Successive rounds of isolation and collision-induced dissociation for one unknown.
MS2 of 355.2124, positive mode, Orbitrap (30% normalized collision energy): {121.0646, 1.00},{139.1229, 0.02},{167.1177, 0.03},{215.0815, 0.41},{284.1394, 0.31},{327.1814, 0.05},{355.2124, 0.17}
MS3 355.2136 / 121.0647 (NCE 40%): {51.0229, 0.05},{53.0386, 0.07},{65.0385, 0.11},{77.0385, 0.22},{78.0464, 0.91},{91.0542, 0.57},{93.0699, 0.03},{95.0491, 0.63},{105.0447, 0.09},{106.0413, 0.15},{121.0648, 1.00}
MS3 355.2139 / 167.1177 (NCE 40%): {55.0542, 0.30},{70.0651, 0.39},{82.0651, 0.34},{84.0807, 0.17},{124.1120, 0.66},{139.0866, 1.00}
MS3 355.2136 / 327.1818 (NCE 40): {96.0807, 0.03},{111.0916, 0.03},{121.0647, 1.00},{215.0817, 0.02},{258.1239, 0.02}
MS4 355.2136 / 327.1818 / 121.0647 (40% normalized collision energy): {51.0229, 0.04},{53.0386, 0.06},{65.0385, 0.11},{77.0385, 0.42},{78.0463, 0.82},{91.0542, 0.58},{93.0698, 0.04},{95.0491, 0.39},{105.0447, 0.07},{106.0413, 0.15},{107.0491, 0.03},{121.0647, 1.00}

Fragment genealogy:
C20H27N4O2+, minus C12H18N4O gives C8H9O+
C20H27N4O2+, minus C11H12N2O gives C9H15N2O+
C20H27N4O2+, minus C2H4 gives C18H23N4O2+, minus C10H14N4O gives C8H9O+
1. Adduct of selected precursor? [M+H]+
2. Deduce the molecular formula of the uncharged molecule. C20H26N4O2
3. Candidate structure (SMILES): COc1ccc(Cn2cc(C(=O)N3CCC(N4CCCC4)C3)cn2)cc1
